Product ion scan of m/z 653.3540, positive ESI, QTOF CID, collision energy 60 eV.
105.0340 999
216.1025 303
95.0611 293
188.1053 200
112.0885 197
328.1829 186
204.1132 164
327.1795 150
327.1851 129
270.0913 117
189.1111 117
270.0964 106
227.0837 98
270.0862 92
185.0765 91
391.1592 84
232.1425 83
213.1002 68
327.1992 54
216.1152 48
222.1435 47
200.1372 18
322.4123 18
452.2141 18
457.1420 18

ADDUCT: [2M+H]+
FORMULA: C18H22N4O2
FRAGMENTS: 216.1025 C13H14NO2+, 213.1002 C13H13N2O+, 204.1132 C11H14N3O+, 188.1053 C12H14NO+, 112.0885 C5H10N3+, 105.0340 C7H5O+, 95.0611 C5H7N2+
GROUPS: amide, benzene ring, piperidine, pyrazole
NAME: 1-benzoyl-N-[(1-methyl-1H-pyrazol-5-yl)methyl]piperidine-4-carboxamide
SMILES: Cn1nccc1CNC(=O)C1CCN(C(=O)c2ccccc2)CC1
